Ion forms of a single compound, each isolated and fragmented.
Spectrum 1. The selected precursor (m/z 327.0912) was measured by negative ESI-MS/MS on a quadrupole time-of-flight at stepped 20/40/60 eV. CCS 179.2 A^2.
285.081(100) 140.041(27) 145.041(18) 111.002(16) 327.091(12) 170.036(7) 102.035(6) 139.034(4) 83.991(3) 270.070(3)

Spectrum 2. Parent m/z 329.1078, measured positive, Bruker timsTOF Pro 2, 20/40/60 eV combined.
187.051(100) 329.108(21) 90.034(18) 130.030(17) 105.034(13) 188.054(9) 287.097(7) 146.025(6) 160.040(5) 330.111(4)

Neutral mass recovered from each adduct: 328.0985 from 327.0912 as [M-H]-, 328.1005 from 329.1078 as [M+H]+.
formula: C16H16N4O2S
fragments: from the [M-H]- precursor, 285.081 C14H13N4OS-; 170.036 C9H4N3O-; 145.041 C8H5N2O-; 140.041 C6H8N2S-; 111.002 C4H3N2S-
smiles: CCCc1cnc(NC(=O)c2ccccc2-c2nnc(C)o2)s1
